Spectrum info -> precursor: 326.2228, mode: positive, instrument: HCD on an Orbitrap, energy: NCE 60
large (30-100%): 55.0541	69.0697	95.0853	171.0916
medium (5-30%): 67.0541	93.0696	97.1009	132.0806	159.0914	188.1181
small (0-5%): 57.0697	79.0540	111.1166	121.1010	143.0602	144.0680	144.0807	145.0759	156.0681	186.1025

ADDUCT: [M+H]+
FORMULA: C20H27N3O
GROUPS: amide; nitrile; pyridine; piperidine
SMILES: CC1CCCCC1CC(=O)N1CCC(C#N)(c2ccccn2)CC1
